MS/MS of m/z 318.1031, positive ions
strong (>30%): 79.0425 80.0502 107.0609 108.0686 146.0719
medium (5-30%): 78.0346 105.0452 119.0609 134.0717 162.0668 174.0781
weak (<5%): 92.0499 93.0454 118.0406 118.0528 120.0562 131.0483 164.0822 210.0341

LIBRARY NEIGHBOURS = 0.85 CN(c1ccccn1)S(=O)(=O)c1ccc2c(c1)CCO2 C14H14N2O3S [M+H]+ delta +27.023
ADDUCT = [M+H]+
NEUTRAL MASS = 317.0946
FORMULA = C14H15N5O2S
SMILES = Cc1nn(C)c2ncc(S(=O)(=O)N(C)c3ccccn3)cc12
INSTRUMENT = Bruker timsTOF Pro 2
COLLISION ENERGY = 40 eV
CCS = 172.4
